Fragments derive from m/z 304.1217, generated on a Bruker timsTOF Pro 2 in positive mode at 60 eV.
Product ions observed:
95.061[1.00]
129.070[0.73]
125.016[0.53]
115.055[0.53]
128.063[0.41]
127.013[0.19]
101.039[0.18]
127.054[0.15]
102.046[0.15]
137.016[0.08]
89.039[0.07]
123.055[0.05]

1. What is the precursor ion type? [M+H]+
2. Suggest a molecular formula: C16H18ClN3O
3. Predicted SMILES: Cc1cc(CC(=O)NCC2(c3ccccc3Cl)CC2)n[nH]1
